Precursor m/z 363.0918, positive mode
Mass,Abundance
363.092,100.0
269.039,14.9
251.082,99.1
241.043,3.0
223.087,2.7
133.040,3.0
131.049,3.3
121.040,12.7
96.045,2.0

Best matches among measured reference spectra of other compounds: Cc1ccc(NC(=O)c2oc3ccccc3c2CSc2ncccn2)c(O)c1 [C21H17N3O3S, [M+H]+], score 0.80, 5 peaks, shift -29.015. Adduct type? [M+H]+. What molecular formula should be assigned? C19H14N4O2S. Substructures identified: amide, thioether, benzene ring, pyridine, furan, pyrimidine. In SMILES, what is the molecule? O=C(Nc1ccncc1)c1oc2ccccc2c1CSc1ncccn1. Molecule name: N-(pyridin-4-yl)-3-[(pyrimidin-2-ylsulfanyl)methyl]-1-benzofuran-2-carboxamide. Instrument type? Bruker timsTOF Pro 2. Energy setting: 20 eV. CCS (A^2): 191.8.
